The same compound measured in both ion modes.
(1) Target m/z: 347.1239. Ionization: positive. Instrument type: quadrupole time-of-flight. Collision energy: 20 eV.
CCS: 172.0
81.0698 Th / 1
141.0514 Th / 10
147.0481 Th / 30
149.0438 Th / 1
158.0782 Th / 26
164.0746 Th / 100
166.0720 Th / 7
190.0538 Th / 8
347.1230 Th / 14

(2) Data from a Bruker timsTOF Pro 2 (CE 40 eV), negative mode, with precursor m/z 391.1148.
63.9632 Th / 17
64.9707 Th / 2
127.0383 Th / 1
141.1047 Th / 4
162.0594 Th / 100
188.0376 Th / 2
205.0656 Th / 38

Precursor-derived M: 346.1166 from 347.1239 as [M+H]+; 346.1166 from 391.1148 as [M+HCOO]-.
1. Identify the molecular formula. C15H20F2N2O3S
2. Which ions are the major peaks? from the [M+HCOO]- precursor, 205.0656 C7H13N2O3S-, 162.0594 C6H12NO2S-, 141.1047 C7H13N2O-, 63.9632 O2S-
3. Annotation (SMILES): O=C(NCCc1ccc(F)c(F)c1)NCC1CCS(=O)(=O)CC1
